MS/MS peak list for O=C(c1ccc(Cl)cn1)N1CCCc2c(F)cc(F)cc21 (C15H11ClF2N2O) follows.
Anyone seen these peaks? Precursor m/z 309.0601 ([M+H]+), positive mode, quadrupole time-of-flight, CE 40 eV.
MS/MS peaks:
+++, above 30% of base peak: 111.9953 [C5H3ClN+]
++, 5-30%: 139.9900 [C6H3ClNO+]	76.0185 [C5H2N+]
Collision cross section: 165.0
